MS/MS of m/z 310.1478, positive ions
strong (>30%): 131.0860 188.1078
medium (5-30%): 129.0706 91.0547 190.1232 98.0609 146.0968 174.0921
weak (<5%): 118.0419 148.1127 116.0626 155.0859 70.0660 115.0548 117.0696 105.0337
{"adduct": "[M+H]+", "neutral_mass": "309.1399", "formula": "C16H23NO3S", "precursor_ion": "C16H24NO3S+", "fragments": "190.1232 C12H16NO+; 188.1078 C12H14NO+; 131.0860 C10H11+; 129.0706 C10H9+; 91.0547 C7H7+", "diagnostic_ions": "91.0547 = benzyl/tropylium, 70.0660 = pyrrolinium (proline/pyrrolidine immonium)", "smiles": "CC(C)(C)S(=O)(=O)CC(=O)N1CCCC1c1ccccc1", "instrument": "Bruker timsTOF Pro 2", "collision_energy": "40 eV", "ccs": "168.7"}
